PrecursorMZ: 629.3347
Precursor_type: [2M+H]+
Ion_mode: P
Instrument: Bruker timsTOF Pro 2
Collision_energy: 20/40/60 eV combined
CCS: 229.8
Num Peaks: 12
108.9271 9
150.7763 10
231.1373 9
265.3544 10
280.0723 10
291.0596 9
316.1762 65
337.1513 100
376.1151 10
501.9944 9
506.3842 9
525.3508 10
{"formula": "C18H22N2O3", "groups": "amide; methoxy; benzene ring; pyridine", "smiles": "COc1ccccc1CC(C)N(C)C(=O)c1cccnc1OC"}
